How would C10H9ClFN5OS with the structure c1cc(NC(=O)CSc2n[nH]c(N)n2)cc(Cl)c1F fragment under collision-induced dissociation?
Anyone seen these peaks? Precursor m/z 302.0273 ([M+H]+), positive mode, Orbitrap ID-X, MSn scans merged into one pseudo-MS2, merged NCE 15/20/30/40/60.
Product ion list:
43.0290: 56; 44.9793: 10; 46.9949: 5; 59.0477: 7; 61.0105: 5; 62.0183: 23; 70.0398: 53; 79.0210: 3; 84.9853: 7; 85.0507: 11; 117.0228: 13; 129.0227: 91; 157.0177: 100; 302.0272: 16
